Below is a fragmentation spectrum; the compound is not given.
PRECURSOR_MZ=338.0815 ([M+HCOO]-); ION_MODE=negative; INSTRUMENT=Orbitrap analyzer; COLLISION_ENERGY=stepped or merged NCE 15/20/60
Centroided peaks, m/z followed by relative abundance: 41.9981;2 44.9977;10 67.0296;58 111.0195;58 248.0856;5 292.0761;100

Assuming [M+HCOO]-, what neutral mass results? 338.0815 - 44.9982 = 293.0833 Da.
Mass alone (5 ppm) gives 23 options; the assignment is C13H15N3O3S, error -0.4 ppm, RDBE 8.
Given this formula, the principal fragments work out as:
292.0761 C13H14N3O3S-, loss of formic acid from the adduct (CH2O2)
248.0856 C12H14N3OS-, loss of C2H2O4
111.0195 C4H3N2O2-, loss of C10H13NO3S
67.0296 C3H3N2-, loss of C11H13NO5S
44.9977 CHO2-, loss of C13H15N3O3S
Substructure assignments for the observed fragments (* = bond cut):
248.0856 *c1cn(CCNC(=O)c2ccc(CC)s2)cn1
111.0195 *n1cnc(C(=O)O)c1
67.0296 *c1cn(*)cn1
These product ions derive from CCc1ccc(C(=O)NCCn2cnc(C(=O)O)c2)s1, molecular formula C13H15N3O3S.
